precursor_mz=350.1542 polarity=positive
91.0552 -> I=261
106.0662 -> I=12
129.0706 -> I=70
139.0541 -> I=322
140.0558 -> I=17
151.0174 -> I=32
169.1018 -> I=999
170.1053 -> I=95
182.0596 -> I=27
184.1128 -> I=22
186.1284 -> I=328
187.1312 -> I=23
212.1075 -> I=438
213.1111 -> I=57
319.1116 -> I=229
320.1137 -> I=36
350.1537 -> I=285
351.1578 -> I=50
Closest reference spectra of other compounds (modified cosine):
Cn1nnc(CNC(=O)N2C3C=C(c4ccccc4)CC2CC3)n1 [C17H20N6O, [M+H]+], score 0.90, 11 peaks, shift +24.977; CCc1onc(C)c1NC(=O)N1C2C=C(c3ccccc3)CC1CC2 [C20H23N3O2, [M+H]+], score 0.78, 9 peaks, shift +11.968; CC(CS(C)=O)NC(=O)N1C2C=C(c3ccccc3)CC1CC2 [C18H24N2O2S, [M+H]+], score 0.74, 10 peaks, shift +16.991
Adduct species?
[M+H]+
Predicted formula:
C17H23N3O3S
What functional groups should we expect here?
sulfonamide; urea; benzene ring; pyrrolidine
Write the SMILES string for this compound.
CNS(=O)(=O)CCNC(=O)N1C2C=C(c3ccccc3)CC1CC2
MS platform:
Bruker timsTOF Pro 2
CE:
20 eV
Collision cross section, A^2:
183.3
